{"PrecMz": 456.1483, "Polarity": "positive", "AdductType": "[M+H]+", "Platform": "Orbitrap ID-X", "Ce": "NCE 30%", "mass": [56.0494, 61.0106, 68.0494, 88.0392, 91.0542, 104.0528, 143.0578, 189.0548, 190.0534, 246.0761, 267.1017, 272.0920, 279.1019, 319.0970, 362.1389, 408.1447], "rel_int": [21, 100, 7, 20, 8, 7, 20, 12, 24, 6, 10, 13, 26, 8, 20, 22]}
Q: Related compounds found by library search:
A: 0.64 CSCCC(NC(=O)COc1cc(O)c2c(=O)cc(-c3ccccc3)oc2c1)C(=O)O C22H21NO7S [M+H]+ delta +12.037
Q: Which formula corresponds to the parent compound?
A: C24H25NO6S
Q: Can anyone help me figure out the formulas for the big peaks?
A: 279.1019 C18H15O3+; 190.0534 C7H12NO3S+; 61.0106 C2H5S+
Q: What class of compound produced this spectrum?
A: Amino acids, peptides, and analogues
Q: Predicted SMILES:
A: c1c(OCC(=O)NC(CCSC)C(=O)O)ccc2c(C)c(Cc3ccccc3)c(=O)oc12
Q: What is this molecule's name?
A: EiM07-17099
